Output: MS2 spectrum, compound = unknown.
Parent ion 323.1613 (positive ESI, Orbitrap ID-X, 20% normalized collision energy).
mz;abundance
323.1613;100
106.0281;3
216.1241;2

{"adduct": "[M+H]+", "formula": "C17H18N6O", "name": "1-{5-METHYL-[1,2,4]TRIAZOLO[4,3-A]PYRIDIN-3-YL}-4-(PYRIDINE-3-CARBONYL)PIPERAZINE", "smiles": "Cc1cccc2nnc(N3CCN(C(=O)c4cccnc4)CC3)n12"}
